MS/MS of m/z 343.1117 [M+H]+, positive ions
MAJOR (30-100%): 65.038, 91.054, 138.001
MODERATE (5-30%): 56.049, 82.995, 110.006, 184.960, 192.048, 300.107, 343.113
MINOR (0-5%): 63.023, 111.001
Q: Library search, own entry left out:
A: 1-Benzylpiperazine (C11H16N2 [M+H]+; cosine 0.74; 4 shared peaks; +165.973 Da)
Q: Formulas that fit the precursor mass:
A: C16H12F2N6O (+1.0 ppm), C15H19FN2O4S (-1.6 ppm), C18H18N2O3S (+1.8 ppm); 44 CHNOPSFCl formulas within 5 ppm
Q: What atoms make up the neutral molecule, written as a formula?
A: C18H18N2O3S
Q: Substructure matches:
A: ester; urea; benzene ring; thiophene
Q: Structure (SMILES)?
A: CC1=C(C(=O)OCc2ccccc2)C(c2ccsc2)NC(=O)N1C
Q: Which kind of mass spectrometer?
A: Orbitrap ID-X, MSn scans merged into one pseudo-MS2
Q: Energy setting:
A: NCE 20/30/40/60 merged
